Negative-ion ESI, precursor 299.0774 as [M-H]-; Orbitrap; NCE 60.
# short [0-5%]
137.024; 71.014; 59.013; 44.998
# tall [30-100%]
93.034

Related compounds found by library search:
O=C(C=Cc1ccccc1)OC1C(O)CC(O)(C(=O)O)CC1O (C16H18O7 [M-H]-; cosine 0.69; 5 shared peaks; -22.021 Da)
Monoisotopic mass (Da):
300.0845
Which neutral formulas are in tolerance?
C9H21ClN4OS2 (+0.5 ppm), C13H16O8 (+0.5 ppm), C14H20O3S2 (-2.4 ppm); 21 CHNOPSFCl formulas within 5 ppm
Formula:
C13H16O8
Assign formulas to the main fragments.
137.024 C7H5O3-; 93.034 C6H5O-
Which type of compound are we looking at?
Organooxygen compounds / Carbohydrates and carbohydrate conjugates
Candidate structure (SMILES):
O=C(O)c1ccc(OC2OC(CO)C(O)C(O)C2O)cc1
What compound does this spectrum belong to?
4-(beta-D-glucosyloxy)benzoic acid
Which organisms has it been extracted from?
Pinus densiflora, Picea abies, Lithospermum erythrorhizon, Cydonia oblonga and others
